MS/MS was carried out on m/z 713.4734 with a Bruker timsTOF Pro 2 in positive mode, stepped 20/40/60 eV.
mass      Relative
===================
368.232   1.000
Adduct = [2M+Na]+
Neutral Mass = 345.2416
Formula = C20H31N3O2
Precursor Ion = C40H62N6NaO4+
Groups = amide, urea, benzene ring
Smiles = c1(CNC(=O)NCC(=O)NCC2(CC(C)C)CCCC2)ccccc1
